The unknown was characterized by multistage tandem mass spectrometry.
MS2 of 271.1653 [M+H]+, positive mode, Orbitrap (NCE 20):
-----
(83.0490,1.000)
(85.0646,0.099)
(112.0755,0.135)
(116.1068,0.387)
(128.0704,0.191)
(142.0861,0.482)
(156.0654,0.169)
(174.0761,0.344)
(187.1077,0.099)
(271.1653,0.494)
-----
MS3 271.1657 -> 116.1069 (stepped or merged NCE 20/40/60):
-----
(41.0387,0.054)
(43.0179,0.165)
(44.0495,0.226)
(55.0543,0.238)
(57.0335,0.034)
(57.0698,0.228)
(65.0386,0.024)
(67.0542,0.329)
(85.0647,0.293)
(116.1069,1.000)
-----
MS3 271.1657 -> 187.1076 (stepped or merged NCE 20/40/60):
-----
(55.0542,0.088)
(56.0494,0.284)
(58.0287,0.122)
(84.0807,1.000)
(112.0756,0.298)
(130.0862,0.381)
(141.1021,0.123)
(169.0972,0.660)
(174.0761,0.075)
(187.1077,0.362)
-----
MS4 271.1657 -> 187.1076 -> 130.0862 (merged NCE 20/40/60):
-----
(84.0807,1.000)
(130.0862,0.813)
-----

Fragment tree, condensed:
C13H23N2O4+ -(C7H9NO3)-> C6H14NO+
C13H23N2O4+ -(C5H8O)-> C8H15N2O3+ -(C2H3NO)-> C6H12NO2+
Elemental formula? C13H22N2O4. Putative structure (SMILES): C(=O)(O)C1CCCN(C(=O)N(C)C2CCOCC2)C1.
